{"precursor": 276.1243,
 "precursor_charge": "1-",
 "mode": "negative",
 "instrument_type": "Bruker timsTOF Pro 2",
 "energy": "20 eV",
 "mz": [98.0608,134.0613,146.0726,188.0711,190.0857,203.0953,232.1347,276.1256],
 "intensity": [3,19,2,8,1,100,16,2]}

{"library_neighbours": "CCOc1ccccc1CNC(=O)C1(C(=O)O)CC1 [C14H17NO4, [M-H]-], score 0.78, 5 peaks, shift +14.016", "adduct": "[M-H]-", "formula": "C15H19NO4", "fragments": "232.1347 C14H18NO2-; 203.0953 C12H13NO2-; 188.0711 C11H10NO2-; 134.0613 C8H8NO-", "smiles": "CCOc1ccccc1CN(C)C(=O)C1(C(=O)O)CC1"}
